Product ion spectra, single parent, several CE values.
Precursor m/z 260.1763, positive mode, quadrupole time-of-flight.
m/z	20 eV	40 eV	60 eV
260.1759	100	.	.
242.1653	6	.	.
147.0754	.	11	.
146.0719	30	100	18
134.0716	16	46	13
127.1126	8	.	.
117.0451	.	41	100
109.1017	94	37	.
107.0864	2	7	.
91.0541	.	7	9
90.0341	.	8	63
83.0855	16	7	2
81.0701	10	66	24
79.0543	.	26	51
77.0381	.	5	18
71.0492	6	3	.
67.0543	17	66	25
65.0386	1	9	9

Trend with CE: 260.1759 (C15H22N3O+) dominant early, 117.0451 (C7H5N2+) dominant late.
{"adduct": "[M+H]+", "fragments": "146.0719 C8H8N3+; 134.0716 C7H8N3+; 117.0451 C7H5N2+; 109.1017 C8H13+; 90.0341 C6H4N+; 83.0855 C6H11+; 81.0701 C6H9+; 79.0543 C6H7+", "formula": "C15H21N3O", "smiles": "Cc1nc(NCC2CCOC(C)(C)C2)ccc1C#N"}
